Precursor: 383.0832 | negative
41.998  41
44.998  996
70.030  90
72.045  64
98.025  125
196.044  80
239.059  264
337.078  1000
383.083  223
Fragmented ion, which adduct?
[M+HCOO]-
Candidate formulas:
C12H17F3N4S2 (+1.0 ppm), C16H19ClN2O2S (-1.7 ppm), C18H20Cl2O2 (+2.8 ppm), C9H19ClN8S2 (-3.7 ppm), C11H21F3O4S2 (+4.9 ppm); 53 CHNOPSFCl formulas within 5 ppm
Which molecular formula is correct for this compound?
C16H19ClN2O2S
Contained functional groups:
alcohol, urea, benzene ring, thiophene, aryl chloride
2D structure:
CC(O)(CNC(=O)NCc1ccc(Cl)cc1)Cc1ccsc1
Instrument:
Orbitrap ID-X
CE:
merged NCE 15/20/60
